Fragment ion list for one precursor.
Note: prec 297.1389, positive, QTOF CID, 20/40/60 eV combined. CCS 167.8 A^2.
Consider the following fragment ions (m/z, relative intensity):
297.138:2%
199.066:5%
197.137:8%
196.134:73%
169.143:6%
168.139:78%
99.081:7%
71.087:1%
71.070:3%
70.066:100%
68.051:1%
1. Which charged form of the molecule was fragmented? [M+H]+
2. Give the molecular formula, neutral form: C13H20N4O2S
3. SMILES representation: CC(C)(C)CC(=O)N1CCCC1C(=O)Nc1nncs1
